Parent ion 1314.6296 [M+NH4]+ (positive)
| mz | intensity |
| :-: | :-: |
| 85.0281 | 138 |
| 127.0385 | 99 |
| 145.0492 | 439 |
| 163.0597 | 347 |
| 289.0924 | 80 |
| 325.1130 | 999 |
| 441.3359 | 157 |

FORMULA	C60H96O30
RDBE	13
NP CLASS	Terpenoids / Triterpenoids
GROUPS	ester; alcohol; glycoside
SMILES	CC1(C)CCC2(C(=O)OC3OC(COC4OC(CO)C(O)C(O)C4OC4OC(CO)C(O)C(O)C4O)C(O)C(OC4OC(CO)C(O)C(O)C4O)C3O)CCC3(C)C(=CCC4C5(C)CCC(O)C(C)(C(=O)OC6OC(CO)C(O)C(O)C6O)C5CCC43C)C2C1
INSTRUMENT	Orbitrap ID-X
COLLISION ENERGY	NCE 20%
